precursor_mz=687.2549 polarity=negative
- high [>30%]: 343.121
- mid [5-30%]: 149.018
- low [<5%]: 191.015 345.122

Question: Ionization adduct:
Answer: [2M-H]-
Question: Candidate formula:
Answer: C17H20N4O2S
Question: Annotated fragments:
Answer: 149.018 C7H5N2S-
Question: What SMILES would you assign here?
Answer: O=C(NC1CCN(C(=O)C2CC2)CC1)c1c[nH]nc1-c1ccsc1
Question: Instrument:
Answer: Bruker timsTOF Pro 2
Question: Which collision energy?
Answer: 60 eV
Question: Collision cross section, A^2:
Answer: 267.9
